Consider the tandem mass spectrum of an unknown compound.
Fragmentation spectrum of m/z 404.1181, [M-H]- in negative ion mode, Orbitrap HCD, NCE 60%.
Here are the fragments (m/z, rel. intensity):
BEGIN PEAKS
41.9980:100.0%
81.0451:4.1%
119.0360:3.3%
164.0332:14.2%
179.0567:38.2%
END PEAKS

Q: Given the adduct [M-H]-, what is the neutral mass? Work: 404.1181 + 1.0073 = 405.1254 Da.
Within 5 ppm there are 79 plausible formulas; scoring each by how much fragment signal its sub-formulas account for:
C13H23N7O4S2 +0.2 ppm, 97%
C18H17F2N5O4 +1.3 ppm, 97%
C21H19N5O2S -1.4 ppm, 97%
C15H18F3N5O5 -1.5 ppm, 97%
C12H19N7O9 +2.3 ppm, 97%
Candidates C18H17F2N5O4 and C12H19N7O9 share identical fragment coverage; final call C18H17F2N5O4 (+1.3 ppm, RDBE 12).
Going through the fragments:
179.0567 C7H7N4O2-, loss of C11H9F2NO2
119.0360 C5H3N4-, loss of C13H13F2NO4
41.9980 CNO-, loss of C17H16F2N4O3; cyanate
Bond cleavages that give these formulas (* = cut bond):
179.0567 *C1(c2nccn2C)NC(=O)NC1=O
With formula C18H17F2N5O4, the structure that explains the spectrum is C1(=O)NC(=O)NC1(CNC(=O)c1ccc(OC2CC2(F)F)cc1)c1nccn1C.
Because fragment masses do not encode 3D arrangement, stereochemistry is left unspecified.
